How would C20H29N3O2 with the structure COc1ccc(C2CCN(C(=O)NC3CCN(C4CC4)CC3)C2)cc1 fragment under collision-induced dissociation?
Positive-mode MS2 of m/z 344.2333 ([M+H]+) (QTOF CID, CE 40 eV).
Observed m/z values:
Intense: 124.113, 161.097, 167.119 | Moderate: 91.054, 96.081, 121.065, 122.097, 135.044, 146.073, 178.123, 204.103 | Faint: 70.065, 82.066, 107.049, 119.049, 129.070
